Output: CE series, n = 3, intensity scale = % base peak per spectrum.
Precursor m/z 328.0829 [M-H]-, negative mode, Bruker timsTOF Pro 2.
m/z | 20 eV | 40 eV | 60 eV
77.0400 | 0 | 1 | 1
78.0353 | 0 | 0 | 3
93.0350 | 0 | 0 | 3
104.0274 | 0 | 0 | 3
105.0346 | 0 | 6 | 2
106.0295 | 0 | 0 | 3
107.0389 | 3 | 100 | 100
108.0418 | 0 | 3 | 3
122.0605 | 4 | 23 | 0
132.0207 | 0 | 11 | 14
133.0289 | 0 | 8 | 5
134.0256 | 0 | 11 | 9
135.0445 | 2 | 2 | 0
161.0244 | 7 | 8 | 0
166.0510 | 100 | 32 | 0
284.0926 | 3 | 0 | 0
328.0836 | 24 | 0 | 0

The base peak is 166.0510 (C8H8NO3-) when the collision energy is low and 107.0389 (C6H5NO-) when it is high.
{"fragments": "166.0510 C8H8NO3-; 134.0256 C7H4NO2-; 132.0207 C8H4O2-; 122.0605 C7H8NO-; 107.0389 C6H5NO-", "formula": "C17H15NO6", "smiles": "COc1ccc(NC(=O)Cc2ccc3c(c2)OCO3)c(C(=O)O)c1"}
